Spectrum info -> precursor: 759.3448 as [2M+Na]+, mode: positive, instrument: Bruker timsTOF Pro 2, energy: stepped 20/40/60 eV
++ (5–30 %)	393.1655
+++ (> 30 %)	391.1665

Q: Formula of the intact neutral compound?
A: C18H28N2O4S
